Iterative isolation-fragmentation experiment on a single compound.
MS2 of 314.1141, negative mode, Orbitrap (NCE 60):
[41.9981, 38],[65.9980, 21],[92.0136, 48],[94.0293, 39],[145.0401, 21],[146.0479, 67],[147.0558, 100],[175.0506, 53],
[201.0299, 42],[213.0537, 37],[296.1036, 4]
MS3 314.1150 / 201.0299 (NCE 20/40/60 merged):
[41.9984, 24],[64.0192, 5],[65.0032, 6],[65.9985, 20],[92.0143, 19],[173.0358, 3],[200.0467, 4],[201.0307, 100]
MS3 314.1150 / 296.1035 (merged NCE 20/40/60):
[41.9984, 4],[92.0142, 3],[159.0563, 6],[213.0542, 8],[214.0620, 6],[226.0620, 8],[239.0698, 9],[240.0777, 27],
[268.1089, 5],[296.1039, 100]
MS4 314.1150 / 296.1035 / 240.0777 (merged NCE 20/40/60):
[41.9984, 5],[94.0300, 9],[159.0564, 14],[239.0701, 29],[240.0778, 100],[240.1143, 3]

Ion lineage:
C16H16N3O4-, minus C6H11NO gives C10H5N2O3-
C16H16N3O4-, minus H2O gives C16H14N3O3-, minus C3H4O gives C13H10N3O2-
Ionized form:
[M-H]-
Anyone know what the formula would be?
C16H17N3O4
Molecular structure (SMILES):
Cc1nc(-c2ccco2)[nH]c(=O)c1C(=O)N1CCC2CC2(O)C1
